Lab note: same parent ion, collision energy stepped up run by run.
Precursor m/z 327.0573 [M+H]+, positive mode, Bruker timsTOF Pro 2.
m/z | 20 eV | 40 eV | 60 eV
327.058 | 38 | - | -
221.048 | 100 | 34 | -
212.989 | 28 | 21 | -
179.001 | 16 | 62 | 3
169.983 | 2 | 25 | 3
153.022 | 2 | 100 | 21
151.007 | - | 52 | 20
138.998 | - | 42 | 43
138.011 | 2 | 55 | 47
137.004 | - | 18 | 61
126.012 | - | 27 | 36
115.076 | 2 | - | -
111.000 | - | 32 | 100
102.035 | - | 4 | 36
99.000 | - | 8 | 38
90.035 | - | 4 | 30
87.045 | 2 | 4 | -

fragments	212.989 C8H6ClN2OS+, 179.001 C8H4ClN2O+, 153.022 C7H6ClN2+, 151.007 C7H4ClN2+, 111.000 C4H3N2S+
formula	C14H15ClN2O3S
smiles	CCOC(=O)C(CC)Sc1nnc(-c2ccccc2Cl)o1
name	ethyl 2-{[5-(2-chlorophenyl)-1,3,4-oxadiazol-2-yl]sulfanyl}butanoate
